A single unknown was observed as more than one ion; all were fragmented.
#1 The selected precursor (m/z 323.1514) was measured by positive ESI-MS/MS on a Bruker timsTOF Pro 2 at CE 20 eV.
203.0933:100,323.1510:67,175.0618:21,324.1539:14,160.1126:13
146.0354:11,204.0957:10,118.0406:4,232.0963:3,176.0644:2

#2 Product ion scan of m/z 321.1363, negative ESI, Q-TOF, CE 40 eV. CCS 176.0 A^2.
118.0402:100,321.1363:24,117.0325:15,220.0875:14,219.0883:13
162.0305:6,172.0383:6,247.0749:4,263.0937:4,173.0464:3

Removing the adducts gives 322.1441 from 323.1514 as [M+H]+; 322.1436 from 321.1363 as [M-H]-.
Formula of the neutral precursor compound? C18H18N4O2. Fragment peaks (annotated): from the [M-H]- precursor, 263.0937 C15H11N4O-, 219.0883 C10H11N4O2-, 173.0464 C8H5N4O-, 118.0402 C6H4N3-. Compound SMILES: O=C(c1ccc2nc[nH]c2n1)N1CCCOC(c2ccccc2)C1.
